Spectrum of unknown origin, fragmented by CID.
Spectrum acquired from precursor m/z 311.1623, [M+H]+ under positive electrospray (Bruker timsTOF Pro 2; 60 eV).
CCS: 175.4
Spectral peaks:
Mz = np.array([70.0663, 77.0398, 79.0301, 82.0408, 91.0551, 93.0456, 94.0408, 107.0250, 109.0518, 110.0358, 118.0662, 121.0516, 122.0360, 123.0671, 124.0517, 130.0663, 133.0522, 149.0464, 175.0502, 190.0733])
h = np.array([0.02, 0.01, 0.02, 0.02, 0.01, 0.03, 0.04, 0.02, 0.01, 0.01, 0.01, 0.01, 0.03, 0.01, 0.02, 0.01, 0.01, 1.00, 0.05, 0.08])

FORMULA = C16H18N6O
SMILES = Cn1ncc2c(=O)[nH]c(N3CCC(Nc4ccccc4)C3)nc21
